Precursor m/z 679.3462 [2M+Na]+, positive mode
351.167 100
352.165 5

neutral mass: 328.1787
formula: C19H24N2O3
instrument: Bruker timsTOF Pro 2
collision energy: 40 eV
ccs: 263.9
